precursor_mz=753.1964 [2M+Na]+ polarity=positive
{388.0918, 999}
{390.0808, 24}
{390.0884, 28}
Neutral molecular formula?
C14H18F3N3O3S
Rings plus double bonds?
6
MS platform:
Bruker timsTOF Pro 2
Energy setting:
40 eV
Collision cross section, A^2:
247.4
